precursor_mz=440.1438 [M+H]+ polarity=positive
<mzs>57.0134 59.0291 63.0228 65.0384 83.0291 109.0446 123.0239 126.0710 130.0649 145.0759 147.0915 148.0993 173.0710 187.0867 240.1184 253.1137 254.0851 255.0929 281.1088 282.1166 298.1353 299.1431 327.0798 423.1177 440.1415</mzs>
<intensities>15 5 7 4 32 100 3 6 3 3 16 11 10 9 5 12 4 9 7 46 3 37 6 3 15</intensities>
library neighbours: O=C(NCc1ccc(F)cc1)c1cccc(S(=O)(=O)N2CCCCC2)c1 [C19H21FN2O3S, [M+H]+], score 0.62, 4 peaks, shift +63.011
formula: C23H22FN3O3S
smiles: O=C(NCc1ccc(F)cc1)Nc1ccc2c(c1)N(S(=O)(=O)c1ccccc1)CCC2
instrument: Orbitrap ID-X, MSn scans merged into one pseudo-MS2
collision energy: merged NCE 20/30/40/60
